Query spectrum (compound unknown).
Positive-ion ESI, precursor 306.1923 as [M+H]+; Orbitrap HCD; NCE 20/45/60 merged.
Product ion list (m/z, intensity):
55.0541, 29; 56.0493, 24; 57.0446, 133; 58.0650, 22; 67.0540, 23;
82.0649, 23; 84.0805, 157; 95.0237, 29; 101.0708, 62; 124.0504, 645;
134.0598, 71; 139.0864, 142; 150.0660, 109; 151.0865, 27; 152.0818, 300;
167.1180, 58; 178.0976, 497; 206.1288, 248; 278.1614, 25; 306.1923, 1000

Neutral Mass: 305.1852
Precursor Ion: C15H24N5O2+
Fragments: 178.0976 C9H12N3O+; 152.0818 C7H10N3O+; 124.0504 C5H6N3O+
Diagnostic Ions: 84.0805 = tetrahydropyridinium (piperidine type)
Formula: C15H23N5O2
Smiles: CCOc1cc(N2CCC(N3CCCNC3=O)CC2)ncn1
